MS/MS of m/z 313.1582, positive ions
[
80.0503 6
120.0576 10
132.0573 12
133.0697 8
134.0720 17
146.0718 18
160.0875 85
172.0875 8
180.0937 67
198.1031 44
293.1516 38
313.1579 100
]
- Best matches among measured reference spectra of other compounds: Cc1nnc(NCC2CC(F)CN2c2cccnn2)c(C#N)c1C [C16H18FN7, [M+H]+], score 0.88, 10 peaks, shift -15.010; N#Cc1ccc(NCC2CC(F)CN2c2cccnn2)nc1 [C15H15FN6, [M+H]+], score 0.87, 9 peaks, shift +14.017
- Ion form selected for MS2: [M+H]+
- Monoisotopic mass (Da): 312.1499
- Which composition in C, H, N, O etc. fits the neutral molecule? C16H17FN6
- State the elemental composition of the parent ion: C16H18FN6+
- Fragment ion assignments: 198.1031 C12H12N3+; 180.0937 C9H11FN3+; 160.0875 C9H10N3+
- Deduced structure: C1C(F)CC(CN(C)c2ccc(C#N)cn2)N1c1cccnn1
- Which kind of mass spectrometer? Bruker timsTOF Pro 2
- CE: 20/40/60 eV combined
- CCS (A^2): 171.3
